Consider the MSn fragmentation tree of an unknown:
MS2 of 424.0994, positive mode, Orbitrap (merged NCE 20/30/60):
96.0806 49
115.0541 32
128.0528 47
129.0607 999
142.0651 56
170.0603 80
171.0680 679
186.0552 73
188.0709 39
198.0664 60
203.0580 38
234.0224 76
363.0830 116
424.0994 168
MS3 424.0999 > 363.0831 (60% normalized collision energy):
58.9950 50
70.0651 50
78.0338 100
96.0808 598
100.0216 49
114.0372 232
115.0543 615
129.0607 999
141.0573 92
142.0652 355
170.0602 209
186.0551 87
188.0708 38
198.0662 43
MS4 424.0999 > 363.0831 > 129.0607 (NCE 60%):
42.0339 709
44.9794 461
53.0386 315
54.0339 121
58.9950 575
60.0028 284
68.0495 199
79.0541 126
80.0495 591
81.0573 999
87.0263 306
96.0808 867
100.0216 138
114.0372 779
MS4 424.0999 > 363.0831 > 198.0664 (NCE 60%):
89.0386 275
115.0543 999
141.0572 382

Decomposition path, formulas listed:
C18H22N3O5S2+ -(CH3NO2)-> C17H19N2O3S2+ -(C11H8NO3S)-> C6H11NS+
{"adduct": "[M+H]+", "formula": "C18H21N3O5S2", "class": "Organooxygen compounds / Ethers", "smiles": "C1CSC(C)(C)C(C(=O)NO)N1S(=O)(=O)c1ccc(Oc2ccncc2)cc1", "name": "Prinomastat"}
